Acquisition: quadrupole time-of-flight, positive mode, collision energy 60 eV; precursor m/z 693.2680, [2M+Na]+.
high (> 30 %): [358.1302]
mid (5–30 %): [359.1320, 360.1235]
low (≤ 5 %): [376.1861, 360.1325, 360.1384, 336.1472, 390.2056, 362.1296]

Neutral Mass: 335.1401
Formula: C17H22ClN3O2
